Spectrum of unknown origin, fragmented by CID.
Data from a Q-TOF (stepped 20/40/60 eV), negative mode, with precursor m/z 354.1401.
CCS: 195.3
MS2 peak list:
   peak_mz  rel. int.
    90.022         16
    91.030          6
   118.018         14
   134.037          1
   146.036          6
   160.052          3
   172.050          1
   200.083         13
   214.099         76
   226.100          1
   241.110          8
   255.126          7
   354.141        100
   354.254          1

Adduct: [M-H]-
Formula: C18H21N5OS
Groups: amide, tertiary amine, nitrile, piperidine, thiazole
Name: 4-(1-{methyl[(1,3-thiazol-2-yl)methyl]amino}-6-azaspiro[2.5]octane-6-carbonyl)-1H-pyrrole-2-carbonitrile
Smiles: CN(Cc1nccs1)C1CC12CCN(C(=O)c1c[nH]c(C#N)c1)CC2
